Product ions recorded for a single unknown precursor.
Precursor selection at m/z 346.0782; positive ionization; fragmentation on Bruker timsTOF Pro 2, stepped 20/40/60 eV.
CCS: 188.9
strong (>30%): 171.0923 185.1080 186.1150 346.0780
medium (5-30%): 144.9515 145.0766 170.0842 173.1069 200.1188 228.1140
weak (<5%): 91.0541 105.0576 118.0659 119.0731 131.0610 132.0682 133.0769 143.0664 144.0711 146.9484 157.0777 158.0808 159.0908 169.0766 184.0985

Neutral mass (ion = [M+H]+): 346.0782 - 1.0073 = 345.0709 Da.
Candidate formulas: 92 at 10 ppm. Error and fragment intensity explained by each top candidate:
C13H17FN3O3PS -0.9 ppm, 98%
C14H17ClFN3O2S -1.4 ppm, 99%
C17H16ClN3OS +1.9 ppm, 96%
C15H15N5OS2 -2.5 ppm, 96%
Coverage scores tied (C17H16ClN3OS, C14H17ClFN3O2S); formula set to C17H16ClN3OS (+1.9 ppm, RDBE 11).
Major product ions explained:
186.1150 C12H14N2+, loss of C5H3ClNOS
185.1080 C12H13N2+, loss of C5H4ClNOS
171.0923 C11H11N2+, loss of C6H6ClNOS
170.0842 C11H10N2+, loss of C6H7ClNOS
144.9515 C5H2ClOS+, loss of C12H15N3
Substructures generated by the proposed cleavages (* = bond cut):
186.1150 *Cc1ccc2c(c1)nc(C1CC1)n2C
185.1080 *Cc1ccc2c(c1)nc(C1CC1)n2C
171.0923 *c1ccc2c(c1)nc(C1CC1)n2C
170.0842 *c1ccc2c(c1)nc(C1CC1)n2C
These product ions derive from Cn1c(C2CC2)nc2cc(CNC(=O)c3ccc(Cl)s3)ccc21, molecular formula C17H16ClN3OS.
